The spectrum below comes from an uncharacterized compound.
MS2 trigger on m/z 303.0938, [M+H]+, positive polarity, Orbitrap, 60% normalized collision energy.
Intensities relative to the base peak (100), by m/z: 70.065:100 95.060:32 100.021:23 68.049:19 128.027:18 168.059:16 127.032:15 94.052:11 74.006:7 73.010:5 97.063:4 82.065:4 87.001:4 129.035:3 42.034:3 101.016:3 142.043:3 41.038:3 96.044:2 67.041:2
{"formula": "C11H18N4O2S2", "smiles": "Cc1nsc(N2CCC(N(C)S(=O)(=O)C3CC3)C2)n1"}
